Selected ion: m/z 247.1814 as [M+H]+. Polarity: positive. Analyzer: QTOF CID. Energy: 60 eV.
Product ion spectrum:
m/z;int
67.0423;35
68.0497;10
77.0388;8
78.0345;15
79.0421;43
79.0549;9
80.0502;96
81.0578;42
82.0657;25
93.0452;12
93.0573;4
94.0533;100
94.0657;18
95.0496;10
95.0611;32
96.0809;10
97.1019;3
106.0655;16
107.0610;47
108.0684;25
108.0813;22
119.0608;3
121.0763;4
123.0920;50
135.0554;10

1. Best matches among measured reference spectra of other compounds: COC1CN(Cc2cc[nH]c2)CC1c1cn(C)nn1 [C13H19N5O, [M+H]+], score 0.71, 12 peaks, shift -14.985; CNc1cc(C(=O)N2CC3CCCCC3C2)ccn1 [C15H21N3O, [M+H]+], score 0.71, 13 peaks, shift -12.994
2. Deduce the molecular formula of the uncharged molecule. C15H22N2O
3. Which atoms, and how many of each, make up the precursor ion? C15H23N2O+
4. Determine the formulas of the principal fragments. 123.0920 C7H11N2+; 108.0684 C6H8N2+; 107.0610 C6H7N2+; 95.0611 C5H7N2+; 94.0533 C5H6N2+; 80.0502 C5H6N+; 79.0421 C5H5N+; 67.0423 C4H5N+
5. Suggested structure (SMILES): CCN(C(=O)C1C(C)(C)C1(C)C)c1cccnc1
